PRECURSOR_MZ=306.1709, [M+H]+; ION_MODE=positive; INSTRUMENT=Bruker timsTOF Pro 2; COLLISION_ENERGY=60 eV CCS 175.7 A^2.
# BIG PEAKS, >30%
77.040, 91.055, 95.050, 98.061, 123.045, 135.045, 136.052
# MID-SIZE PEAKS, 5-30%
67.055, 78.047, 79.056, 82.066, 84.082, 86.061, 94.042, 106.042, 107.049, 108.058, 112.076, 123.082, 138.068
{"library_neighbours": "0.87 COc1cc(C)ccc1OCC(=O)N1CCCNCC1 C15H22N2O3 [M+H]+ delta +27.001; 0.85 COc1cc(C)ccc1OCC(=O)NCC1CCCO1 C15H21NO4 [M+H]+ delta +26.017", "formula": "C17H23NO4", "smiles": "COc1cc(C)ccc1OCC(=O)N1CCOC(C2CC2)C1"}
